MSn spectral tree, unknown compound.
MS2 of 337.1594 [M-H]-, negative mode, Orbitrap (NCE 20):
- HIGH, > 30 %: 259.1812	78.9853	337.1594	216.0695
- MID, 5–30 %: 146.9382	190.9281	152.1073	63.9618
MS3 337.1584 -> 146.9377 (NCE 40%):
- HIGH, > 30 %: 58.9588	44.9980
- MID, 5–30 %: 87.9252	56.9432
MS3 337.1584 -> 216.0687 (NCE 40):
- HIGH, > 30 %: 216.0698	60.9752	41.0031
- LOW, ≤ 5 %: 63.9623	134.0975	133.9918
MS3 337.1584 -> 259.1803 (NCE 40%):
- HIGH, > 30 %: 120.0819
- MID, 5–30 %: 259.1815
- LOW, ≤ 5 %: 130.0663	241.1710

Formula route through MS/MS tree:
C17H25N2O3S- -(C8H11N)-> C9H14NO3S-
C17H25N2O3S- -(CH2O2S)-> C16H23N2O-
{"formula": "C17H26N2O3S", "smiles": "Cc1ccc(C)c(NC(=O)CN(C2CCCCC2)S(C)(=O)=O)c1", "name": "2-[cyclohexyl(methylsulfonyl)amino]-N-(2,5-dimethylphenyl)acetamide"}
